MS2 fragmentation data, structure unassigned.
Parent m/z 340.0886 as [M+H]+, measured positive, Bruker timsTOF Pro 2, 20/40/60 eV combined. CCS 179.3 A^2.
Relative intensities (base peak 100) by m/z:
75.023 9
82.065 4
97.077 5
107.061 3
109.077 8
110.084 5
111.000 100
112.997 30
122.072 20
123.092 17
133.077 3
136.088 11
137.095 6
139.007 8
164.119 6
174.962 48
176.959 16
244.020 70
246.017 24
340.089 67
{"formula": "C15H18ClN3O2S", "smiles": "Cc1c(C2CCCN2S(=O)(=O)c2ccc(Cl)cc2)cnn1C"}
